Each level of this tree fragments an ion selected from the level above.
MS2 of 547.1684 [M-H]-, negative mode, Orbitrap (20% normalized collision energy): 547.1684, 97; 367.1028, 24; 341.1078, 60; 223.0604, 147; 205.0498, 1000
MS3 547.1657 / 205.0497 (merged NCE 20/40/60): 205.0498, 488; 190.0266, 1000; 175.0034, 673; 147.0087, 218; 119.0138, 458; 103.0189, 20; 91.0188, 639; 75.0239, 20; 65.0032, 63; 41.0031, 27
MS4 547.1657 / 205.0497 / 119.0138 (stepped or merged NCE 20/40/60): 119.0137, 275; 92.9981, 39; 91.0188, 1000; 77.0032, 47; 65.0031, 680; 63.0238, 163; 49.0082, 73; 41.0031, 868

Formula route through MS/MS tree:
C23H31O15-, minus C12H22O11 gives C11H9O4-, minus C4H6O2 gives C7H3O2-
1. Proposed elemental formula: C23H32O15
2. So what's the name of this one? Sibiricose A6
3. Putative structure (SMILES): COc1cc(C=CC(=O)OC2C(O)C(CO)OC2(CO)OC2OC(CO)C(O)C(O)C2O)cc(OC)c1O
